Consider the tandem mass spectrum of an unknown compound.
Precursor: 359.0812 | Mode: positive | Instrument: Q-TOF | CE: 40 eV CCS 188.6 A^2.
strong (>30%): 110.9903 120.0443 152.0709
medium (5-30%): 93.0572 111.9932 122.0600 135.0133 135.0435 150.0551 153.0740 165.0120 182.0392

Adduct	[M+H]+
Formula	C16H14N4O4S
Smiles	COC(=O)c1ccc(NC(=O)NCc2noc(-c3cccs3)n2)cc1
